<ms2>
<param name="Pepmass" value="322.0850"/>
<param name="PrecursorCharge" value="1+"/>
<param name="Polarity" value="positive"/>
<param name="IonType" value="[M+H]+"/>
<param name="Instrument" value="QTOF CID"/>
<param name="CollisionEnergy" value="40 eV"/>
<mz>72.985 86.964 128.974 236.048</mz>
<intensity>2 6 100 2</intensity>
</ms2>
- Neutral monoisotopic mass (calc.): 321.0768
- What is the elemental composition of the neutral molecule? C16H16ClNO4
- Major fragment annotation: 128.974 C5H2ClO2+
- Seeing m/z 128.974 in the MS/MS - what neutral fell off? C11H15NO2
- Best-matching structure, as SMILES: COC(=O)CCN(C(=O)c1ccoc1Cl)c1ccccc1C
